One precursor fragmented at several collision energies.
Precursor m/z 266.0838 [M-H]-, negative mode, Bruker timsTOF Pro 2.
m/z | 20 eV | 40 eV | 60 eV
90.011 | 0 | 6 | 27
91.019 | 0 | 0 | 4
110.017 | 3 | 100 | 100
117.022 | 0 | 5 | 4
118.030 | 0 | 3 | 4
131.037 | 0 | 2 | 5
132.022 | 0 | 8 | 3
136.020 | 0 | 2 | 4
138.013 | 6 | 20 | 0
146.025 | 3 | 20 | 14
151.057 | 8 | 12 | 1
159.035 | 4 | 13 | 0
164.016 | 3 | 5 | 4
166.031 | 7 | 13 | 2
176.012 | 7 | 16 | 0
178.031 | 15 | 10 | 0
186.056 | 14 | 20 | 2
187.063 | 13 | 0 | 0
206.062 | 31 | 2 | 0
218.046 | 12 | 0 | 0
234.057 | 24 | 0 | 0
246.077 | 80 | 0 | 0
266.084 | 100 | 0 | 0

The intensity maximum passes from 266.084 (C13H13FNO4-) at low energy to 110.017 (C6H3FO-) at high energy.
Molecular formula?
C13H14FNO4
Structure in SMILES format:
COC(=O)CN(C(=O)c1ccc(O)cc1F)C1CC1
